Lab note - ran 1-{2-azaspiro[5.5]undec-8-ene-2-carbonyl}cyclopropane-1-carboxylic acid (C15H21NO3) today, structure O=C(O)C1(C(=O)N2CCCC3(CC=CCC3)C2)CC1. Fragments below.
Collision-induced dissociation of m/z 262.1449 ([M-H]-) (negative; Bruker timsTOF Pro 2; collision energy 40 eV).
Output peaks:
m/z 65.0245 -> I=0.09 | 84.0448 -> I=0.89 "C4H6NO-" | 98.0614 -> I=0.15 "C5H8NO-" | 121.1016 -> I=0.39 "C9H13-" | 126.0925 -> I=0.49 "C7H12NO-" | 130.0672 -> I=0.07 "C9H8N-" | 202.1239 -> I=1.00 "C13H16NO-" | 216.1390 -> I=0.46 "C14H18NO-" | 218.1560 -> I=0.19 "C14H20NO-".
Ion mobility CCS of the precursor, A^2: 175.4
